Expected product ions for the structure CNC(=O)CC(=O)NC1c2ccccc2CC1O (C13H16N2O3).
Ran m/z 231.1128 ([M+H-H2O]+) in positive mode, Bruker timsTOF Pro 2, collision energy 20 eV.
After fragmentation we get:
99.0556 30.9 = C4H7N2O+
105.0697 4.4 = C8H9+
115.0545 49.8 = C9H7+
132.0814 30.4 = C9H10N+
133.0653 100.0 = C9H9O+
158.0605 3.2 = C10H8NO+
231.1130 47.4 = C13H15N2O2+
Ion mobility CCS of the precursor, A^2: 149.8
